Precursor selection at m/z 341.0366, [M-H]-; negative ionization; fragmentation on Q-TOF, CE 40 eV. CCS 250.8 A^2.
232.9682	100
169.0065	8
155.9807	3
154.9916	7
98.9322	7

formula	C14H15ClN2O4S
fragments	232.9682 C8H6ClO4S-, 169.0065 C8H6ClO2-, 154.9916 C5H3N2O2S-
rdbe	8
smiles	c1(Cl)cc2c(cc1S(=O)(=O)NC1(C#N)CC1(C)C)OCCO2
